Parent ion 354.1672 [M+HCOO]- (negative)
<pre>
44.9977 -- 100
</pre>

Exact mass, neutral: 309.1689. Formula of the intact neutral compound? C15H23N3O4. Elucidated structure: COCCNC(=O)NCC1CCN(C(=O)c2ccoc2)CC1. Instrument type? Orbitrap ID-X. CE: 20% (normalized).
